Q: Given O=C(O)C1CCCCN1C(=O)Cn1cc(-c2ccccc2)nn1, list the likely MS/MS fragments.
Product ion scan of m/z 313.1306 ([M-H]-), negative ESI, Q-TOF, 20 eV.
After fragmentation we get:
128.0511=9 / 128.0720=13 / 144.0569=34 /
157.0533=11 / 213.1392=10 / 241.1344=72 /
295.1196=16 / 313.1306=100
